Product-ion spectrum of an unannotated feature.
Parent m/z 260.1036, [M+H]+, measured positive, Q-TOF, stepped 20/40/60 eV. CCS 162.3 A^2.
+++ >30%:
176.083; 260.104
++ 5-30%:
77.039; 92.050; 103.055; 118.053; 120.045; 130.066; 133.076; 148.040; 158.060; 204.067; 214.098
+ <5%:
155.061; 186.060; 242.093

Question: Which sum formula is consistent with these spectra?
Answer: C13H13N3O3
Question: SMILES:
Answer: Cc1nnc(-c2cccc(NC(=O)C3(O)CC3)c2)o1
